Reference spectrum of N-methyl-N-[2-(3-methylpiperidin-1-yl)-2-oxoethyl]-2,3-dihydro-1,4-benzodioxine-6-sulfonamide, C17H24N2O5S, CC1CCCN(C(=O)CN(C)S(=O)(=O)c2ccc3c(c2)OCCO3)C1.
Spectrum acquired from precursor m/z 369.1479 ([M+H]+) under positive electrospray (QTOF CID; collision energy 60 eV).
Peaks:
Abundant:
107.013; 135.045
Less abundant:
77.038; 151.040
Low abundance:
79.018; 163.051
CCS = 187.1
